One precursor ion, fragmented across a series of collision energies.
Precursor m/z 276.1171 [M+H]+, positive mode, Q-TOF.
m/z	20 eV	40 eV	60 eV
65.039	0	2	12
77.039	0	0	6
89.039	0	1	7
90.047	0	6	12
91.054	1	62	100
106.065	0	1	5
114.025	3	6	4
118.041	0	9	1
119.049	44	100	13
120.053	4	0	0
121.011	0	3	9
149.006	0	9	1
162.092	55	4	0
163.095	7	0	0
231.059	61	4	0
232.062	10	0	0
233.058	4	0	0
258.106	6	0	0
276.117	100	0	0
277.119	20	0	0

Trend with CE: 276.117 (C14H18N3OS+) dominant early, 91.054 (C7H7+) dominant late.
Best-fit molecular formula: C14H17N3OS
Structure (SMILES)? CCNC(=O)c1cccc(CSc2nccn2C)c1
